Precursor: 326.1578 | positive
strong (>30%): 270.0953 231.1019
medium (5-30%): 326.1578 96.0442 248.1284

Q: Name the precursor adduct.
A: [M+Na]+
Q: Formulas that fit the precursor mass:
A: C12H25ClF3N3 (-1.1 ppm), C10H21F4N5O (+1.2 ppm), C14H25NO6 (+1.3 ppm), C15H21N5O2 (-3.1 ppm), C7H23ClFN9O (-4.1 ppm); 8 CHNOPSFCl formulas within 5 ppm
Q: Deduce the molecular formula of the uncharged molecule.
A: C14H25NO6
Q: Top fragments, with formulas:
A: 270.0953 C10H17NNaO6+, 96.0442 C5H6NO+
Q: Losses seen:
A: C4H8 (butene) to 270.0953
Q: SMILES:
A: COC(=O)CCC(NC(=O)OC(C)C)C(=O)OC(C)(C)C
Q: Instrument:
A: Orbitrap ID-X
Q: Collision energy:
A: NCE 15
